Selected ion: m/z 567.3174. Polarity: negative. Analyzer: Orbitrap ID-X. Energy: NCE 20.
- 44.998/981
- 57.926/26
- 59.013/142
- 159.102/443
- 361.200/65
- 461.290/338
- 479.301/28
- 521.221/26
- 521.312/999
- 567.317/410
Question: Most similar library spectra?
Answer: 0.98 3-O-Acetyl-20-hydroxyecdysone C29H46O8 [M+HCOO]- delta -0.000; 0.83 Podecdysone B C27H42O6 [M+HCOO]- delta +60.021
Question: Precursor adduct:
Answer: [M+HCOO]-
Question: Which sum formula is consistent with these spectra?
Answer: C29H46O8
Question: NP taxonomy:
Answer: Terpenoids; Steroids; Ecdysteroids
Question: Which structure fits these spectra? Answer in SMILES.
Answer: OC(CCC(C)(C)O)C(C)(O)C1CCC2(O)C3=CC(=O)C4CC(O)C(OC(C)=O)CC4(C)C3CCC12C
Question: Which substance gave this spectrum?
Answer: 2-O-Acetyl-20-hydroxyecdysone
Question: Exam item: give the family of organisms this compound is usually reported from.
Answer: Asteraceae
